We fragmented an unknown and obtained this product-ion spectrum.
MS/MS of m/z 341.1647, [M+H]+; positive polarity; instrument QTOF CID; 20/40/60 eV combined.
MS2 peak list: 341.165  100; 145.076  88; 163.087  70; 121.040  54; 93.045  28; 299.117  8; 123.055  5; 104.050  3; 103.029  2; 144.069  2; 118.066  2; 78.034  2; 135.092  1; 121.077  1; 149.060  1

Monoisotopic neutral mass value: 340.1569. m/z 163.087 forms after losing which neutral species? C6H14N2O2S. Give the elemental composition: C15H24N4O3S. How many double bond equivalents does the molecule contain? 6. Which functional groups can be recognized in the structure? amide; aniline nitrogen; sulfonamide; pyridine; piperazine. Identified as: 3-[(3S)-4-methanesulfonyl-3-methylpiperazine-1-carbonyl]-N-(propan-2-yl)pyridin-2-amine. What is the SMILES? CC(C)Nc1ncccc1C(=O)N1CCN(S(C)(=O)=O)C(C)C1.
